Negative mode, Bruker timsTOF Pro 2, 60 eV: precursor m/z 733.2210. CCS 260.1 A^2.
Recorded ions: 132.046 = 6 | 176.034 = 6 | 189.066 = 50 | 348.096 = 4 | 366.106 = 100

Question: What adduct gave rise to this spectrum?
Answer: [2M-H]-
Question: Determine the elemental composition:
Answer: C17H16F3N3O3
Question: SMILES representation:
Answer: CNC(=O)c1ccc(C)c(NC(=O)c2ccnc(OCC(F)(F)F)c2)c1
